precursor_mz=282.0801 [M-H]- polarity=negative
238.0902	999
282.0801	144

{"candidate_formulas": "C8H18ClN5O2S (+1.4 ppm), C14H10FN5O (+1.5 ppm), C13H17NO4S (-1.6 ppm), C12H15FN3O2P (-4.3 ppm); 12 CHNOPSFCl formulas within 5 ppm", "formula": "C13H17NO4S", "rdbe": "6", "groups": "carboxylic acid; sulfonamide; benzene ring; piperidine", "smiles": "Cc1ccc(S(=O)(=O)N2CCCC(C(=O)O)C2)cc1", "instrument": "Orbitrap ID-X", "collision_energy": "NCE 20%"}
